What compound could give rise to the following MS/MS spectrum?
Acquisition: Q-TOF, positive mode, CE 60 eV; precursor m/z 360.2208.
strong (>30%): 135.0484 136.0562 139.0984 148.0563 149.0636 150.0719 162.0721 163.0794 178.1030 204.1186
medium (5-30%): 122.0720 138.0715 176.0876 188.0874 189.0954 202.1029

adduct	[M+H]+
formula	C19H26FN5O
smiles	CC(Nc1ccnc(N(C)C)n1)c1cc(F)ccc1N1CCC(O)CC1
